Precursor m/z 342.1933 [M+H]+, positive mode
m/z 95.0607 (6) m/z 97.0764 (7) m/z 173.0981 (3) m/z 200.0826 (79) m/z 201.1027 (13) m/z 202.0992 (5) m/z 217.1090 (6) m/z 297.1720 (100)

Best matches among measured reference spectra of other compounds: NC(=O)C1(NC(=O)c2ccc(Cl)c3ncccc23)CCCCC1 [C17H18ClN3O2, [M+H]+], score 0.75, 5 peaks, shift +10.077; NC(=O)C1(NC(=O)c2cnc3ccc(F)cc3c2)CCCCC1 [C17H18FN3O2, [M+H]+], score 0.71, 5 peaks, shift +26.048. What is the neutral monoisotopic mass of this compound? 341.1852. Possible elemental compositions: C15H32FNO2S2 (+0.5 ppm), C18H23N5O2 (+2.5 ppm), C14H31NO6S (-3.5 ppm), C15H24F5N3 (-8.8 ppm); 32 CHNOPSFCl formulas within 10 ppm. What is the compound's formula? C18H23N5O2. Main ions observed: 297.1720 C17H21N4O+, 217.1090 C11H13N4O+, 202.0992 C11H12N3O+, 201.1027 C12H13N2O+, 200.0826 C11H10N3O+, 97.0764 C5H9N2+, 95.0607 C5H7N2+. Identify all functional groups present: amide, pyridine, pyrazole. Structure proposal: Cc1cc(C)n(-c2ccc(C(=O)NC3(C(N)=O)CCCCC3)cn2)n1. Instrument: Bruker timsTOF Pro 2. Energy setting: 40 eV. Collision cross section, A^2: 190.7.
